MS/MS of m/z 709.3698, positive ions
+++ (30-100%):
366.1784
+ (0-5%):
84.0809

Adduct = [2M+Na]+
Formula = C19H25N3O3
Fragments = 366.1784 C19H25N3NaO3+
Groups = amide, methoxy, benzene ring, piperidine
Smiles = COc1ccc(CC(C)C(=O)N2CCCCC2c2noc(C)n2)cc1
Instrument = Bruker timsTOF Pro 2
Collision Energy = 40 eV
Ccs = 251.3
